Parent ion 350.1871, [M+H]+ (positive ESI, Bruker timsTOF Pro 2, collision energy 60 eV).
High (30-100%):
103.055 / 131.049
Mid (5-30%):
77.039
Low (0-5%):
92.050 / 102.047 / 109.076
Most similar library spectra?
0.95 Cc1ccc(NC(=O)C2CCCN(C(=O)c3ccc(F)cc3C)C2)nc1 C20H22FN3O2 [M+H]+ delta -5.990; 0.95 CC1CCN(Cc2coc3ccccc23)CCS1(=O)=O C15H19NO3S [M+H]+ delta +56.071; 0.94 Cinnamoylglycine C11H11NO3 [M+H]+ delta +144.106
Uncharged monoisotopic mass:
349.1790
Neutral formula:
C21H23N3O2
Exercise: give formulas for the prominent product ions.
131.049 C9H7O+, 109.076 C6H9N2+, 103.055 C8H7+, 102.047 C8H6+, 92.050 C6H6N+, 77.039 C6H5+
Groups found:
amide, benzene ring, pyridine, piperidine
Output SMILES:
C=Cc1ccc(C(=O)N2CCCC(C(=O)Nc3ccc(C)cn3)C2)cc1
